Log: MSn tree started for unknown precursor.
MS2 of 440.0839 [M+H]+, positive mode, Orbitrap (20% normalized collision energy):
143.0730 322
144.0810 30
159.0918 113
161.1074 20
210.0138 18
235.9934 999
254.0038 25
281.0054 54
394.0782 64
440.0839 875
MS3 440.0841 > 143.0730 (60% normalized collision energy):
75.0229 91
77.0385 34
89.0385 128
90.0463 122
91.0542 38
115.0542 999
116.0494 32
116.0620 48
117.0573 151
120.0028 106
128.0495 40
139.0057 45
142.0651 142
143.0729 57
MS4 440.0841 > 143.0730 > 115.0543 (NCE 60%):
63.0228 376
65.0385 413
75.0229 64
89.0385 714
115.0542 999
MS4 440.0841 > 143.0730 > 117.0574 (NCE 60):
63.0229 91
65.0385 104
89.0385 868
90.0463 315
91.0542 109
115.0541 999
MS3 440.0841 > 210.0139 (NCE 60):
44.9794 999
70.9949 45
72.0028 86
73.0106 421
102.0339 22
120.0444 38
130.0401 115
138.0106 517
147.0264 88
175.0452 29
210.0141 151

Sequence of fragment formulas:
C22H19ClN3O3S+ -(C12H10ClN2O3S)-> C10H9N+ -(CH2N)-> C9H7+
C22H19ClN3O3S+ -(C12H10ClN2O3S)-> C10H9N+ -(C2H2)-> C8H7N+
C22H19ClN3O3S+ -(C12H10N2O3)-> C10H9ClNS+
formula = C22H18ClN3O3S
class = Carboxylic acids and derivatives / Amino acids, peptides, and analogues
smiles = Cc1nc(-c2ccccc2Cl)sc1C(=O)NC(Cc1c[nH]c2ccccc12)C(=O)O
